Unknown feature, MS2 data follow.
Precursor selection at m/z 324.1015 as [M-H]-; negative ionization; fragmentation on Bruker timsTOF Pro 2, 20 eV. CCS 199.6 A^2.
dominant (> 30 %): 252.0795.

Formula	C16H20ClNO4
Smiles	Cc1ccc(C(=O)N(CCC(=O)O)CC2CCCO2)c(Cl)c1
Name	3-[1-(2-chloro-4-methylphenyl)-N-[(oxolan-2-yl)methyl]formamido]propanoic acid
